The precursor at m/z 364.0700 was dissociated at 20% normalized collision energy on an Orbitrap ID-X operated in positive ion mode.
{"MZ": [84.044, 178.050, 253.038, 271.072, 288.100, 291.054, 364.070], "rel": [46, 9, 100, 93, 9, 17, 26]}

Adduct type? [M+H]+. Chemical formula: C16H14ClN3O5. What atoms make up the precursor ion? C16H15ClN3O5+. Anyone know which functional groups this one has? amide, imide, benzene ring. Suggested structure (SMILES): O=C(CCl)NCc1cccc2c1C(=O)N(C1CCC(=O)NC1=O)C2=O. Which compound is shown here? TNF-alpha-IN-1.
